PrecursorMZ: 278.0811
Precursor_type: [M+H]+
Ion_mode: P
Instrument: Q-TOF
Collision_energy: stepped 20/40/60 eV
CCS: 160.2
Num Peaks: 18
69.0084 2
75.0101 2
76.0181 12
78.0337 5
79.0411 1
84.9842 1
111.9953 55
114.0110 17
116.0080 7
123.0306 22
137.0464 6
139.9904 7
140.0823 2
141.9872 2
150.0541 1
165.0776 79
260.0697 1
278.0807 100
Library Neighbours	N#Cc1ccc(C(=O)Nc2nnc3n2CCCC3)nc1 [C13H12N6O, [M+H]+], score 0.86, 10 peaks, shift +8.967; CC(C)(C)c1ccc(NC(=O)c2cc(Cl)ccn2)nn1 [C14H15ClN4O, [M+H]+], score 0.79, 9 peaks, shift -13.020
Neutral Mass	277.0730
Candidate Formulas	C9H12F5NO3 (+0.3 ppm), C7H9F2N7O3 (+1.2 ppm), C12H12ClN5O (+2.8 ppm), C12H14F3NOS (-3.6 ppm), C12H11F4NO2 (+4.4 ppm); 38 CHNOPSFCl formulas within 10 ppm
Formula	C12H12ClN5O
Precursor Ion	C12H13ClN5O+
Rdbe	9
Smiles	O=C(Nc1nnc2n1CCCC2)c1ccc(Cl)cn1
